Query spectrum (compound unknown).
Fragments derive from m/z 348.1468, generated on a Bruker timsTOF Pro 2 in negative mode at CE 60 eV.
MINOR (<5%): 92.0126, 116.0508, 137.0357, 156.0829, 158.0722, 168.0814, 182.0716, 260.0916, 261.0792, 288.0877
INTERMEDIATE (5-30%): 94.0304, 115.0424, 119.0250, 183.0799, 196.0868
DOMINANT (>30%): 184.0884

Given [M-H]-, one obtains M = 348.1468 + 1.0073 = 349.1541 Da.
Taking C19H19N5O2 from the 54 candidates at 10 ppm (+0.6 ppm error, RDBE 13).
Assigned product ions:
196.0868 C12H10N3-, loss of C7H8N2O2
184.0884 C11H10N3-, loss of C8H8N2O2
158.0722 C9H8N3-, loss of C10H10N2O2
119.0250 C6H3N2O-, loss of C13H15N3O
94.0304 C5H4NO-, loss of C14H14N4O
Answer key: 2-methoxy-3-[2-(3-phenyl-1H-1,2,4-triazol-5-yl)pyrrolidine-1-carbonyl]pyridine (C19H19N5O2); SMILES c1ccc(-c2n[nH]c(C3CCCN3C(=O)c3cccnc3OC)n2)cc1
